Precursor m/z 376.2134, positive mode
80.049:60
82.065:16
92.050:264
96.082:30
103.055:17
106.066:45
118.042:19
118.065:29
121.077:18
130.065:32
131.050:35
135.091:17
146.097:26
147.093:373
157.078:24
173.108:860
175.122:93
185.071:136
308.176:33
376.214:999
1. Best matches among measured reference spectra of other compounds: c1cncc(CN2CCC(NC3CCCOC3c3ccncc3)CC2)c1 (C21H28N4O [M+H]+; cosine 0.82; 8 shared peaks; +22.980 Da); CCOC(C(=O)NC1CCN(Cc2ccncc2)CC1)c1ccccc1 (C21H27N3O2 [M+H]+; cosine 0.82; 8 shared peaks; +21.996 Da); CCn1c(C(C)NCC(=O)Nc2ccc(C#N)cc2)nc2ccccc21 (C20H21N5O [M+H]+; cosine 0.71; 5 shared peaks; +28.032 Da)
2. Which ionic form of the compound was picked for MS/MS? [M+H]+
3. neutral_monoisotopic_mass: 375.2059
4. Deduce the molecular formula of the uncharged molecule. C22H25N5O
5. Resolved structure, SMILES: O=C(NC1CCN(Cc2ccncc2)CC1)c1ccc(Cn2ccnc2)cc1
6. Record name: 4-[(1H-imidazol-1-yl)methyl]-N-{1-[(pyridin-4-yl)methyl]piperidin-4-yl}benzamide
7. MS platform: Bruker timsTOF Pro 2
8. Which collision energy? stepped 20/40/60 eV
9. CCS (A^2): 185.3
